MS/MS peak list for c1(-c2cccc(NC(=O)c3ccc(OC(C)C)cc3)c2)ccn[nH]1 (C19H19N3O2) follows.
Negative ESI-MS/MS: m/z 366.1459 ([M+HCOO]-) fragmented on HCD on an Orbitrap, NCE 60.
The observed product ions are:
> 30 %: [276.0778]
5–30 %: [44.9976 248.0724]
≤ 5 %: [184.0508 234.0790 277.0848 93.0343]
